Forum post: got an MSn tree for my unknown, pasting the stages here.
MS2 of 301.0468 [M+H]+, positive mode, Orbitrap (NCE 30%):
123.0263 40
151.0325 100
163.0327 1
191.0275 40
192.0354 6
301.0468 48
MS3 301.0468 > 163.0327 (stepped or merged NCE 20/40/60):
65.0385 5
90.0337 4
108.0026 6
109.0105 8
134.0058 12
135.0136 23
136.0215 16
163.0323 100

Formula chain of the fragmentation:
C15H13N2OS2+ -(C7H6OS)-> C8H7N2S+
{"formula": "C15H12N2OS2", "smiles": "O=C(CSc1ccccc1)Nc1ccc2scnc2c1"}
